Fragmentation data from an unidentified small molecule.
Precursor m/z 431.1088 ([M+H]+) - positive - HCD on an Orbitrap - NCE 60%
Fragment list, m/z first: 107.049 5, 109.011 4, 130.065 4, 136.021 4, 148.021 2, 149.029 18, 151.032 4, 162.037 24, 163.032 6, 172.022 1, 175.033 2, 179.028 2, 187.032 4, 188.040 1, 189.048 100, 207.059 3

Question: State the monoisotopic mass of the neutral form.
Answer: 430.1021
Question: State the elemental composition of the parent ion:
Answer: C21H23N2O4S2+
Question: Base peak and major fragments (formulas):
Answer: 189.048 C10H9N2S+; 163.032 C8H7N2S+; 162.037 C9H8NS+
Question: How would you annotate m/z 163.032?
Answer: C8H7N2S+
Question: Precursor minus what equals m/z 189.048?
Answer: C11H14O4S
Question: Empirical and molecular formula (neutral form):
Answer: C21H22N2O4S2
Question: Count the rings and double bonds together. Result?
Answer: 12
Question: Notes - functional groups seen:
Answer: ester; aniline nitrogen; benzene ring; thiazole
Question: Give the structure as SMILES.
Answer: CC(C)S(=O)(=O)c1ccc(CC(=O)OC2CN(c3nc4ccccc4s3)C2)cc1
